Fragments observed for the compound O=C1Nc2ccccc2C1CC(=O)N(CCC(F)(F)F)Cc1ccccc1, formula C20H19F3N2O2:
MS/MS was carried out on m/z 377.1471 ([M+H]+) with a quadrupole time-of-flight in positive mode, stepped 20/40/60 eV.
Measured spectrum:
91.055 100 C7H7+
377.148 41 C20H20F3N2O2+
146.061 39
236.108 27
128.050 23
204.101 11 C10H13F3N+
264.103 9 C17H14NO2+
174.056 3 C10H8NO2+
132.045 3
Ion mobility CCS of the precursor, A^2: 182.4
